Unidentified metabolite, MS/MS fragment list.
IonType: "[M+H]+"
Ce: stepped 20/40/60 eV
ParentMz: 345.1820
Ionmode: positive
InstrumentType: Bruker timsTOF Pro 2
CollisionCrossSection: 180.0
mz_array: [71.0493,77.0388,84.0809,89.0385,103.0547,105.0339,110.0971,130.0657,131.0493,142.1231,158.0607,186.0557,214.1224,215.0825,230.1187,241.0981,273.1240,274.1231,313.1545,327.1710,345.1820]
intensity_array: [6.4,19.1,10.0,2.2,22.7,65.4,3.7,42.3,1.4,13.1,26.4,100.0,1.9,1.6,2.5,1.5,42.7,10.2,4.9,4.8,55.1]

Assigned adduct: [M+H]+. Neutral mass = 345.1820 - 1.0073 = 344.1747 Da.
Within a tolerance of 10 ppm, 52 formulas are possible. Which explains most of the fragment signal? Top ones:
C19H24N2O4 +3.2 ppm, 96%
C17H26F2N2OS +3.9 ppm, 62%
C13H25N6O3P +6.2 ppm, 64%
C12H21FN8O3 +7.7 ppm, 64%
Formula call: C19H24N2O4 | +3.2 ppm | RDBE 9
Given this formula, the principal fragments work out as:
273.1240 C15H17N2O3+, loss of C4H8O
186.0557 C11H8NO2+, loss of C8H17NO2
158.0607 C10H8NO+, loss of C9H17NO3
130.0657 C9H8N+, loss of C10H17NO4
77.0388 C6H5+, loss of C13H20N2O4; phenyl
The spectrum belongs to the C19H24N2O4 compound COCC1CN(C(=O)c2nc(C)oc2-c2ccccc2)CC(C)(C)O1.
